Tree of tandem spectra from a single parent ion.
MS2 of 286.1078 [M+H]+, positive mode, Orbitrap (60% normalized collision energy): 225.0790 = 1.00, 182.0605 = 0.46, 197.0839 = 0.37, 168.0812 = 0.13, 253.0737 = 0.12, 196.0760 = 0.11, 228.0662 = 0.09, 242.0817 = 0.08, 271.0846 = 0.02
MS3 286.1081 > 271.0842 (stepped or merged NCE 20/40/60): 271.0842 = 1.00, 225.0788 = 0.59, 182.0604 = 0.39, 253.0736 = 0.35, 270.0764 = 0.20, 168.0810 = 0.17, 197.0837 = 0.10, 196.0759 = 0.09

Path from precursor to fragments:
C16H16NO4+ -(CH3)-> C15H13NO4+
Formula: C16H15NO4
What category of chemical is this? Organoheterocyclic compounds > Quinolines and derivatives > Benzoquinolines
Suggested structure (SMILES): COc1cc2c(c(OC)c1O)c(=O)c1ccccc1n2C
So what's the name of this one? 1,3-dimethoxy-2-hydroxy-10-methyl-9(10h)-acridinone
